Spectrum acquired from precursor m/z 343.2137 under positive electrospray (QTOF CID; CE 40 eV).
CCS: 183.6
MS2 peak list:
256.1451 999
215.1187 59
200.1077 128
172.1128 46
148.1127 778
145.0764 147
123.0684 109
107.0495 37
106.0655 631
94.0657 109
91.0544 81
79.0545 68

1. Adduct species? [M+H]+
2. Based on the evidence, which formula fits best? C19H26N4O2
3. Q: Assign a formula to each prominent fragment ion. 256.1451 C15H18N3O+, 148.1127 C10H14N+, 106.0655 C7H8N+
4. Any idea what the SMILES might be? Cc1noc(C2CCCN(C(C(=O)NC(C)C)c3ccccc3)C2)n1
